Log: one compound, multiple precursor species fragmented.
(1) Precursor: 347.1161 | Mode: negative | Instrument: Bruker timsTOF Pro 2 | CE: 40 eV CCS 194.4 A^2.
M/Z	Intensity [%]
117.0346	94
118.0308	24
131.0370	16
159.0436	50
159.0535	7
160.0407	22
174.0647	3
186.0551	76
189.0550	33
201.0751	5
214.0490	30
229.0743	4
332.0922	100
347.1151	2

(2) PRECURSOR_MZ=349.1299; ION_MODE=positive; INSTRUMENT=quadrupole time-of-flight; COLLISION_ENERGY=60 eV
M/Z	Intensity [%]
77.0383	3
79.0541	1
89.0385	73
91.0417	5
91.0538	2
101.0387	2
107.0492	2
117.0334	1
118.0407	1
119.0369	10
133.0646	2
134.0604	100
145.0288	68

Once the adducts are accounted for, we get 348.1234 from 347.1161 as [M-H]-; 348.1226 from 349.1299 as [M+H]+.
- Which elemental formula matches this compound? C19H16N4O3
- Assign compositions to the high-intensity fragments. from the [M+H]+ precursor, 145.0288 C9H5O2+; 134.0604 C8H8NO+; 89.0385 C7H5+
- Best-matching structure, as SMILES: COc1ccc(-c2nc(CNC(=O)c3cc4ccccc4o3)n[nH]2)cc1
- Name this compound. N-{[5-(4-methoxyphenyl)-1H-1,2,4-triazol-3-yl]methyl}-1-benzofuran-2-carboxamide
